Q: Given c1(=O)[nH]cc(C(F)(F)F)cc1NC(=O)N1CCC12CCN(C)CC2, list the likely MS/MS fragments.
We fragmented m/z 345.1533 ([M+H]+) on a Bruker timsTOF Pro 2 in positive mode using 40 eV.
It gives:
70.065 13 C4H8N+
98.096 30 C6H12N+
112.112 49 C7H14N+
124.112 32 C8H14N+
141.139 13 C8H17N2+
167.118 20 C9H15N2O+
179.043 100 C6H6F3N2O+
205.022 100 C7H4F3N2O2+
CCS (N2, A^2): 178.9
